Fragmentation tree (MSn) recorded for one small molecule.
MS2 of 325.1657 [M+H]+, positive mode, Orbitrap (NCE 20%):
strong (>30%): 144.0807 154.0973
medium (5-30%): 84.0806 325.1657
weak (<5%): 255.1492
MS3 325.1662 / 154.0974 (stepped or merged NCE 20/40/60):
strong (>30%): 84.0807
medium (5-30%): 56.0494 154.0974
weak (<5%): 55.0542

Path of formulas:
C18H21N4O2+, minus C11H9NO gives C7H12N3O+
formula: C18H20N4O2
smiles: Cc1cccc2c(CC(=O)N3CCCCC3c3ncon3)c[nH]c12
